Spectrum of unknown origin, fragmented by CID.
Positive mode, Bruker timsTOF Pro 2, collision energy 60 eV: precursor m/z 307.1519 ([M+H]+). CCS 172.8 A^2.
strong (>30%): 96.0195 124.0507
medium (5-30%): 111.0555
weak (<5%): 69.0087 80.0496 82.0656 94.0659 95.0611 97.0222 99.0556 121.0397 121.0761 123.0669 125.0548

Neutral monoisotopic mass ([M+H]+): 307.1519 - 1.0073 = 306.1446 Da
A 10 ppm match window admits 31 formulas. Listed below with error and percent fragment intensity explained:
C10H19FN6O4 -1.8 ppm, 98%
C13H18N6O3 +1.9 ppm, 99%
C11H17F3N6O +9.9 ppm, 99%
C8H16F2N10O -9.9 ppm, 99%
Result: C13H18N6O3 (+1.9 ppm, RDBE 8). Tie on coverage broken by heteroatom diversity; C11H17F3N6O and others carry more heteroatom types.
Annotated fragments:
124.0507 C5H6N3O+, loss of C8H13N3O2
111.0555 C5H7N2O+, loss of C8H12N4O2
99.0556 C4H7N2O+, loss of C9H12N4O2
96.0195 C3H2N3O+, loss of C10H17N3O2
Output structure CCn1ncc(C(=O)NC2COCC2Oc2cnn(C)c2)n1, formula C13H18N6O3.
